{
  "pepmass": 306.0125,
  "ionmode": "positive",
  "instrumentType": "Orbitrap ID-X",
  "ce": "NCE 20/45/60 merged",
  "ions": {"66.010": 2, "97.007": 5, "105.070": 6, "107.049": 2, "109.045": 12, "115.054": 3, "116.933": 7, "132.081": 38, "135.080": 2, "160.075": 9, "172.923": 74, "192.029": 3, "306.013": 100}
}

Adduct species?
[M+H]+
What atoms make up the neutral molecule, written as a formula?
C14H12BrNO2
Identify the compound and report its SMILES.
O=C(Nc1ccc2c(c1)CCC2)c1ccc(Br)o1
